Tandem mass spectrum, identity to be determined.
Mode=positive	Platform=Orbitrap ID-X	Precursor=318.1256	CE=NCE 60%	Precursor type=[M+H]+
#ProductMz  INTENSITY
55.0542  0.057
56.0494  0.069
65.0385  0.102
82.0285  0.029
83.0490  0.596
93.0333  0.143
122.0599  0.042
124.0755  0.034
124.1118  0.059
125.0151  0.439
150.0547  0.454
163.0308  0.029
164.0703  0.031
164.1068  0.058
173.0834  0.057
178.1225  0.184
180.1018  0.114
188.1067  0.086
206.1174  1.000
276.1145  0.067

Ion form [M+H]+; neutral M computed as 318.1256 - 1.0073 = 317.1183.
Mass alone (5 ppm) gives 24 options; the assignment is C18H20ClNO2, error +0.2 ppm, RDBE 9.
Fragment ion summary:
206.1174 C12H16NO2+, loss of C6H5Cl
188.1067 C12H14NO+, loss of C6H7ClO
180.1018 C10H14NO2+, loss of C8H7Cl
178.1225 C11H16NO+, loss of C7H5ClO
150.0547 C8H8NO2+, loss of C10H13Cl
125.0151 C7H6Cl+, loss of C11H15NO2; chlorobenzyl
93.0333 C6H5O+, loss of C12H16ClNO
83.0490 C5H7O+, loss of C13H14ClNO
65.0385 C5H5+, loss of C13H16ClNO2
Give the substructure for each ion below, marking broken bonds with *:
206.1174 *C1CC(=O)N(C)C2=C1C(=O)CC(C)(C)C2
180.1018 *C(=O)N(C)C1=C(*)C(=O)CC(C)(C)C1
125.0151 *C(*)c1ccc(Cl)cc1
83.0490 *C(=O)CC(*)(C)C
ID: CN1C(=O)CC(c2ccc(Cl)cc2)C2=C1CC(C)(C)CC2=O  FORMULA: C18H20ClNO2
